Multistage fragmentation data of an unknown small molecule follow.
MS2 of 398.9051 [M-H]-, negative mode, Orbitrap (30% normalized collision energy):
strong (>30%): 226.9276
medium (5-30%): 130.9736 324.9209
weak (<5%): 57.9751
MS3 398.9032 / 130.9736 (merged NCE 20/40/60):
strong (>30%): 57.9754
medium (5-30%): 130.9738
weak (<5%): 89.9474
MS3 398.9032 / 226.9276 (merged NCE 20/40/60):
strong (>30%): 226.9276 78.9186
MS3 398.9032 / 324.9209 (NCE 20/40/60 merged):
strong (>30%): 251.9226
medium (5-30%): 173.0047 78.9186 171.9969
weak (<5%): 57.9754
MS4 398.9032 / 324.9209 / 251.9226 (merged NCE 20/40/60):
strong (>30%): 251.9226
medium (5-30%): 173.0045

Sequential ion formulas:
C12H8BrN4OS3-, minus C9H5BrN2OS gives C3H3N2S2-
C12H8BrN4OS3-, minus C5H4N2OS2 gives C7H4BrN2S-
{"formula": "C12H9BrN4OS3", "smiles": "Cc1nnc(SCC(=O)Nc2nc3ccc(Br)cc3s2)s1"}
